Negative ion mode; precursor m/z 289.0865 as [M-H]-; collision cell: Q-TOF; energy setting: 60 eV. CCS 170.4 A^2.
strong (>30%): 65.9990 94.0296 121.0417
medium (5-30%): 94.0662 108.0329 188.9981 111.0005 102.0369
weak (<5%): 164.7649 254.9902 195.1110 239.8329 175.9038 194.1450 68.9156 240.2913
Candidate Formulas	C11H18N2O5S (+0.5 ppm), C14H15ClN4O (+1.2 ppm), C9H20F2N2O2S2 (+1.2 ppm), C11H21ClF2O2S (+6.5 ppm), C10H19N4O2PS (-9.8 ppm); 49 CHNOPSFCl formulas within 10 ppm
Formula	C14H15ClN4O
Groups	amide; benzene ring; aryl chloride
Smiles	n1[nH]nc(C(=O)N(Cc2ccc(Cl)cc2)C2CC2)c1C
